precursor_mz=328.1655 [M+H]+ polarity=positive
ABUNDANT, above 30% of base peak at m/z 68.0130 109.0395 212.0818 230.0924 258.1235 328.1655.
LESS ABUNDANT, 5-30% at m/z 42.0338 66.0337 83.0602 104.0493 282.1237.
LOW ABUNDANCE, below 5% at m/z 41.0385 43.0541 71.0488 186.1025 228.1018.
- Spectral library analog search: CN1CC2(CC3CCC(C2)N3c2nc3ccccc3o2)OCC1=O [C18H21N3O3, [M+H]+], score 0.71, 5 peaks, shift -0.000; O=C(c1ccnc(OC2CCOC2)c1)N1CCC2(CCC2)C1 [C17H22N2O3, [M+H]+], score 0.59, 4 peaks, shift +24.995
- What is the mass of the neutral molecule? 327.1583
- What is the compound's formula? C18H21N3O3
- Assign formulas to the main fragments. 258.1235 C14H16N3O2+, 230.0924 C12H12N3O2+, 212.0818 C12H10N3O+, 68.0130 C3H2NO+, 42.0338 C2H4N+
- Number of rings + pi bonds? 10
- Which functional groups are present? ester; amide; benzene ring; pyrimidine
- Suggested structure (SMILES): CCOC(=O)c1c(C)nc(-c2ccccc2)nc1NC(=O)C(C)C
- Instrument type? Orbitrap ID-X, MSn scans merged into one pseudo-MS2
- Collision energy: stepped or merged NCE 20/30/40/60
